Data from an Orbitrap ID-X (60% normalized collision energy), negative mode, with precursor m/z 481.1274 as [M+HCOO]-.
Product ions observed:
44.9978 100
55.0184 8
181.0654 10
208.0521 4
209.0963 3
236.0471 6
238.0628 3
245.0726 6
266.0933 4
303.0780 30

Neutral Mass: 436.1289
Candidate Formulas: C22H25ClO7 (+0.7 ppm), C17H34Cl2O4S2 (+3.8 ppm), C16H25F4O7P (+4.1 ppm); 135 CHNOPSFCl formulas within 5 ppm
Formula: C22H25ClO7
Class: Benzene and substituted derivatives / Diphenylmethanes
Smiles: CCOc1ccc(Cc2cc(C34OCC(CO)(O3)C(O)C(O)C4O)ccc2Cl)cc1
Name: Ertugliflozin
